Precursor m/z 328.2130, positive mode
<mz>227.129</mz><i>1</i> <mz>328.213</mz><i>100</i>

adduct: [M+H]+
formula: C18H25N5O
smiles: C1CC(N2CCC(Nc3nccn4nc(C5CC5)cc34)C2)CCO1
instrument: Orbitrap ID-X
collision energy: NCE 20%
